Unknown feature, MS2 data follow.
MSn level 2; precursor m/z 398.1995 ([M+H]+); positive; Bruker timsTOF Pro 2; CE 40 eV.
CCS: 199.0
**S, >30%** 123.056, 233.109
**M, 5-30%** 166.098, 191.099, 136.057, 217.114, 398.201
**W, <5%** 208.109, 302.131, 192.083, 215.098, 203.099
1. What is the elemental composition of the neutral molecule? C21H24FN5O2
2. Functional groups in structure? amide; benzene ring; morpholine; pyrazole; aryl fluoride
3. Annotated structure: Cc1cc(C(=O)N2CCOCC2c2c(C)nn(-c3ccccc3F)c2C)n(C)n1
4. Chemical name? 4-(1,3-dimethyl-1H-pyrazole-5-carbonyl)-3-[1-(2-fluorophenyl)-3,5-dimethyl-1H-pyrazol-4-yl]morpholine
